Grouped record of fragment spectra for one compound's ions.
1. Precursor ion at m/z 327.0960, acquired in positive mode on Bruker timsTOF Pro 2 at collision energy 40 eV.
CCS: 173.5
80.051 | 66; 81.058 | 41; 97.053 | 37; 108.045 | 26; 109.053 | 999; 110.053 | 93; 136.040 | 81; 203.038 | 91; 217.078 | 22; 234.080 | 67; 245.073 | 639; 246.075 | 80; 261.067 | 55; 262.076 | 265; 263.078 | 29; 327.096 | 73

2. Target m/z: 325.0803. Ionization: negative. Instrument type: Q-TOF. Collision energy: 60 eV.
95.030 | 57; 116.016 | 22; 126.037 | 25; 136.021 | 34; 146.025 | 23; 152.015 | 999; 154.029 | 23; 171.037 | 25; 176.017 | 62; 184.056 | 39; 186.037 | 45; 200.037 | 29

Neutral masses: 326.0887 from 327.0960 as [M+H]+; 326.0876 from 325.0803 as [M-H]-.
From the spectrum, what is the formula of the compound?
C15H13F3N2O3
For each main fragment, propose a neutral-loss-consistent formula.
from the [M-H]- precursor, 152.015 C7H3FNO2-; 95.030 C6H4F-
Assigned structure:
Cn1cc(C(=O)Nc2ccc(F)cc2OCC(F)F)ccc1=O
